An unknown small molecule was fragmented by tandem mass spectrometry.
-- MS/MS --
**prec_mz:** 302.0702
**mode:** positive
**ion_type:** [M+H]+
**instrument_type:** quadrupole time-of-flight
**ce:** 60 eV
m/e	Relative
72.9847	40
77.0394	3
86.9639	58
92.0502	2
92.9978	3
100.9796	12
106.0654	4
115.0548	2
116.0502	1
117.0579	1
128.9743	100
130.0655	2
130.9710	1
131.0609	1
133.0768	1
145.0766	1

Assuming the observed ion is [M+H]+, M is 302.0702 - 1.0073 = 301.0629 Da.
Of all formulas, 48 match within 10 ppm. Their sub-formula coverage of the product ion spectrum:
C12H13ClFN3O3 -0.1 ppm, 100%
C11H13FN3O4P +0.5 ppm, 100%
C15H12ClN3O2 +3.7 ppm, 99%
C11H16N3O3PS -6.9 ppm, 100%
C12H16ClN3O2S -7.5 ppm, 100%
Candidates C15H12ClN3O2 and C12H13ClFN3O3 explain the spectrum equally; C15H12ClN3O2 is correct (+3.7 ppm, RDBE 11).
What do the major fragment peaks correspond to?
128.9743 C5H2ClO2+, loss of C10H11N3
100.9796 C4H2ClO+, loss of C11H11N3O
77.0394 C6H5+, loss of C9H8ClN3O2; phenyl
72.9847 C3H2Cl+, loss of C12H11N3O2
In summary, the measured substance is Cc1cc(NC(=O)c2ccoc2Cl)n(-c2ccccc2)n1, of composition C15H12ClN3O2.
Some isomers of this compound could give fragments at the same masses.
